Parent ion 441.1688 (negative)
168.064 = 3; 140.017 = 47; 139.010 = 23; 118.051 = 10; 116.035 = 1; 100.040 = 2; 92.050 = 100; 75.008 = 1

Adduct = [M+HCOO]-
Candidate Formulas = C15H22ClFN10 (+1.1 ppm), C12H23ClF2N10O (-1.7 ppm), C15H21F5N6O (+2.3 ppm), C19H28N2O5S (-3.3 ppm), C11H26F2N4O9 (+9.6 ppm); 111 CHNOPSFCl formulas within 10 ppm
Formula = C19H28N2O5S
Rdbe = 7
Smiles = CC(C)(O)C(O)C(=O)N1CCOC2(CCS(=O)(=Nc3ccccc3)CC2)C1
Name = 4-(2,3-dihydroxy-3-methylbutanoyl)-9-(phenylimino)-1-oxa-9lambda6-thia-4-azaspiro[5.5]undecan-9-one
Instrument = Bruker timsTOF Pro 2
Collision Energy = 40 eV
Ccs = 200.9
